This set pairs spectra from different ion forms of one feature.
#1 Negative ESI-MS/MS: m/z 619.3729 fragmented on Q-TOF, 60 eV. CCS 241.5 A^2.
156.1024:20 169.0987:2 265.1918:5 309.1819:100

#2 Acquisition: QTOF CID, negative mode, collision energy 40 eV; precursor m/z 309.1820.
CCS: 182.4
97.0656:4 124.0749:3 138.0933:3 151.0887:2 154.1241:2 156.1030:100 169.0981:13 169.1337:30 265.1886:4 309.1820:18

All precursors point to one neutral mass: 310.1901 from 619.3729 as [2M-H]-; 310.1893 from 309.1820 as [M-H]-.
Predicted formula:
C16H26N2O4
What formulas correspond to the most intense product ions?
from the [2M-H]- precursor, 309.1819 C16H25N2O4-, 265.1918 C15H25N2O2-, 156.1024 C8H14NO2-
Canonical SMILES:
C(=O)(CN1CCCCCC1=O)N1CCC(CCC(=O)O)CC1
